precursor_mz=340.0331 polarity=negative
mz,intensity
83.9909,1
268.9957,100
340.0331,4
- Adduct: [M-H]-
- Formulas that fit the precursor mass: C14H13ClFN3O2S (+0.8 ppm), C9H16ClF4N3S2 (-1.9 ppm), C10H14F2N3O4PS (-2.0 ppm), C14H15NO5S2 (+3.6 ppm), C13H18Cl2FNO2S (-4.6 ppm); 53 CHNOPSFCl formulas within 5 ppm
- State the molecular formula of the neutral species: C14H13ClFN3O2S
- Top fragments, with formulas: 268.9957 C11H7ClFN2OS-
- Assigned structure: CCNC(=O)c1nc(C(=O)NCc2ccc(F)c(Cl)c2)cs1
- Which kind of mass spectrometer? Orbitrap ID-X
- Which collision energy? 15% (normalized)
